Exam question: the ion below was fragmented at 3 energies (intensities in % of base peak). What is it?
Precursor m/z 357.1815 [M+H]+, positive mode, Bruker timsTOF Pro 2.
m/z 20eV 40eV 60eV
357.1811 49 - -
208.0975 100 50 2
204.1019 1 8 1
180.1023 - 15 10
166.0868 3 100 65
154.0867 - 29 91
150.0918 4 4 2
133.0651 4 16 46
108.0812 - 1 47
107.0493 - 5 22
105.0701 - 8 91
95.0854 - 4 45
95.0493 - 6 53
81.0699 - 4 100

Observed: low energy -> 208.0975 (C11H14NO3+) base peak; high energy -> 81.0699 (C6H9+) base peak.
MS2 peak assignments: 208.0975 C11H14NO3+, 180.1023 C10H14NO2+, 166.0868 C9H12NO2+, 154.0867 C8H12NO2+, 133.0651 C9H9O+, 108.0812 C7H10N+, 107.0493 C7H7O+, 105.0701 C8H9+. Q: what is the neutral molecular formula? C20H24N2O4. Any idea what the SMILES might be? O=C(CCN1C(=O)C2CCCCC2C1=O)NC1COc2ccccc2C1. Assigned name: N-(3,4-dihydro-2H-1-benzopyran-3-yl)-3-(1,3-dioxo-octahydro-1H-isoindol-2-yl)propanamide.
